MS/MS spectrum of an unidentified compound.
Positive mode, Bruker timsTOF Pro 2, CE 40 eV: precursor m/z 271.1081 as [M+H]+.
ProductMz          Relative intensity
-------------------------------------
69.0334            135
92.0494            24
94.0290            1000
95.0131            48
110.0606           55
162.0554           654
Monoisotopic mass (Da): 270.1004. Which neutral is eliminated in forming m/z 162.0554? C6H7NO. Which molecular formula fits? C15H14N2O3. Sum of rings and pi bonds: 10. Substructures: pyridine, furan. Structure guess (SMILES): Cc1ccn(Cc2nc(-c3ccco3)oc2C)c(=O)c1. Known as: 1-{[2-(furan-2-yl)-5-methyl-1,3-oxazol-4-yl]methyl}-4-methyl-1,2-dihydropyridin-2-one.
